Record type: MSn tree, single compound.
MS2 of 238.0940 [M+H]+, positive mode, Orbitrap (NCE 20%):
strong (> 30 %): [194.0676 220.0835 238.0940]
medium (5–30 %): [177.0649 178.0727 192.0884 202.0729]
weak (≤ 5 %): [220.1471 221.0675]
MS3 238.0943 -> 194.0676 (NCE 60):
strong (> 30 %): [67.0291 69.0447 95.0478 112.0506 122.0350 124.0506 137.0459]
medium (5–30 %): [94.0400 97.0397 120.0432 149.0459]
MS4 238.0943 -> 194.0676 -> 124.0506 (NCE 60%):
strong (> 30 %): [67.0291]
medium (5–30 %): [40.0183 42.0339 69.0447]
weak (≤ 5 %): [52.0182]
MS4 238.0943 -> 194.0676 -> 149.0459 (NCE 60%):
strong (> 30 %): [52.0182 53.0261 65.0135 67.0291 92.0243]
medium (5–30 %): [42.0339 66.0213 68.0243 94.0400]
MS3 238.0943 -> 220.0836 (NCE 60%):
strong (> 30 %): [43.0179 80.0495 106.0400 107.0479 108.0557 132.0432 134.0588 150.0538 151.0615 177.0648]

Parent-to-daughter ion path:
C9H12N5O3+ -(C2H4O)-> C7H8N5O2+ -(CH3NO)-> C6H5N4O+
C9H12N5O3+ -(H2O)-> C9H10N5O2+
- Elemental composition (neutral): C9H11N5O3
- SMILES: n1cc(C(O)C(C)O)nc2c(=O)nc(N)[nH]c12
